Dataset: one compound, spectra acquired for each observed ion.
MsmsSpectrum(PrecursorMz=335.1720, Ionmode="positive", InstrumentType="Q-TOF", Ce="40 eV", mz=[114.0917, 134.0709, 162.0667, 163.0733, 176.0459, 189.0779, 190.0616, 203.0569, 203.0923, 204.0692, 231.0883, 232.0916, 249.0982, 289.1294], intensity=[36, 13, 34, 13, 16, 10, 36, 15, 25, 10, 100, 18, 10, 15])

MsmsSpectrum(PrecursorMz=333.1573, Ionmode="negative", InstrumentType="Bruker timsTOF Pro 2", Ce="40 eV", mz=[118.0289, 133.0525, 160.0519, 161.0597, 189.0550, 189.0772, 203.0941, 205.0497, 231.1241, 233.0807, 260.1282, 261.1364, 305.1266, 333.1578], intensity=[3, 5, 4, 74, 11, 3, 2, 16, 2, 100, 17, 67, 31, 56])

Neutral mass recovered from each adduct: 334.1647 from 335.1720 as [M+H]+; 334.1646 from 333.1573 as [M-H]-.
1. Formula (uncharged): C16H22N4O4
2. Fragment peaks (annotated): from the [M+H]+ precursor, 134.0709 C7H8N3+, 114.0917 C6H12NO+
3. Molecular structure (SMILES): CCOC(=O)c1c(C)nn2c(=O)cc(CN3CCOCC3C)[nH]c12
